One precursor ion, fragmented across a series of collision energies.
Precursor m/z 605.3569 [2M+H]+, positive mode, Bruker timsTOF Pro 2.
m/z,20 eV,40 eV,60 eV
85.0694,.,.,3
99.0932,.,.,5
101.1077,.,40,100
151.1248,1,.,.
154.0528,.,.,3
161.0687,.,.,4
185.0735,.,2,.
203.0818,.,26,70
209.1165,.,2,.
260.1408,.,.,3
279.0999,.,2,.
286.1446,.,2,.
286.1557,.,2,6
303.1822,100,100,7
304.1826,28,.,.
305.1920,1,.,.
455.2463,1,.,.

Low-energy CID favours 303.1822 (C16H23N4O2+), whereas high-energy CID favours 101.1077 (C5H13N2+).
MS2 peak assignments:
303.1822 C16H23N4O2+; 203.0818 C11H11N2O2+; 101.1077 C5H13N2+
Which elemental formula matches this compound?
C16H22N4O2
Q: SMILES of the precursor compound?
CC1CNCCN1C(=O)CCCc1ccc2[nH]c(=O)[nH]c2c1
